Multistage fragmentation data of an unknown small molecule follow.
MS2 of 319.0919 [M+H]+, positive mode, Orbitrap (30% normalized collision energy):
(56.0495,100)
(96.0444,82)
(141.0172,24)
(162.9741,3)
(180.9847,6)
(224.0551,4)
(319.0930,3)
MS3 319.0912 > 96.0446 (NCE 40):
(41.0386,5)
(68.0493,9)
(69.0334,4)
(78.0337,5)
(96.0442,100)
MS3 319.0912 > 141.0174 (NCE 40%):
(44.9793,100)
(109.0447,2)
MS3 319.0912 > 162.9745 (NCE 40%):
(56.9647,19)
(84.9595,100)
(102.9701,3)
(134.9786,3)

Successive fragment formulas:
C16H16FN2O2S+ -(C11H10FNOS)-> C5H6NO+
C16H16FN2O2S+ -(C9H10N2O2)-> C7H6FS+
Assigned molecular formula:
C16H15FN2O2S
Molecular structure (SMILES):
O=C(CSc1ccc(F)cc1)N1CC(Oc2ccncc2)C1
